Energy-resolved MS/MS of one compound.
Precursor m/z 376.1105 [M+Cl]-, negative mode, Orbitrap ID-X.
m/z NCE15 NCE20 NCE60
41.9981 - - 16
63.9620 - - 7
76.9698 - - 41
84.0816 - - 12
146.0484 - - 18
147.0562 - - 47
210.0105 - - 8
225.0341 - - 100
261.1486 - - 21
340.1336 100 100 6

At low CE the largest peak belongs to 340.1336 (C15H22N3O4S-); by high CE, 225.0341 (C9H9N2O3S-) is largest.
1. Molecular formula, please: C15H23N3O4S
2. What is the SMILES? CC1CN(C(=O)NCc2cccc(NS(C)(=O)=O)c2)CCCO1
